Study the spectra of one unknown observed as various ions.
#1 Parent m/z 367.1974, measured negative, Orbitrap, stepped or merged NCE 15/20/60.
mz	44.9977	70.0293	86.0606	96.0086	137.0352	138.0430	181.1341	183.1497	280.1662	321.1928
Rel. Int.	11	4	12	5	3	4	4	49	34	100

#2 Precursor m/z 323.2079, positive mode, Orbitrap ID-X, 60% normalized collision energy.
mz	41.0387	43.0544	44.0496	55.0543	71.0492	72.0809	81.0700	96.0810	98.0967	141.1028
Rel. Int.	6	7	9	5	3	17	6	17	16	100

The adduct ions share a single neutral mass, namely 322.1992 from 367.1974 as [M+HCOO]-; 322.2006 from 323.2079 as [M+H]+.
Formula: C16H26N4O3
Fragments: from the [M+H]+ precursor, 141.1028 C7H13N2O+, 98.0967 C6H12N+, 96.0810 C6H10N+, 72.0809 C4H10N+, 44.0496 C2H6N+
Smiles: Cc1noc(C)c1NC(=O)N1CCCC(CNC(=O)C(C)C)C1
Name: N-(3,5-dimethyl-1,2-oxazol-4-yl)-3-[(2-methylpropanamido)methyl]piperidine-1-carboxamide
